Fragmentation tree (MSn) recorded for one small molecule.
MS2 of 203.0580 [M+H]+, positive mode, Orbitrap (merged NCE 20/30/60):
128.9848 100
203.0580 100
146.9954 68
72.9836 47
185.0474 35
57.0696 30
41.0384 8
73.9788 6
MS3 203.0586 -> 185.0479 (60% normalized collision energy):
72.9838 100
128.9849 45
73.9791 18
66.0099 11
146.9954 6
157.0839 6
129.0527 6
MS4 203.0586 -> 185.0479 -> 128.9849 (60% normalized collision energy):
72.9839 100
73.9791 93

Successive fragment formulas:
C8H12ClN2O2+ -(H2O)-> C8H10ClN2O+ -(C4H8)-> C4H2ClN2O+
Question: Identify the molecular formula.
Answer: C8H11ClN2O2
Question: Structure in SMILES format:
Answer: n1(C(C)CC)cc(Cl)c(C(=O)O)n1
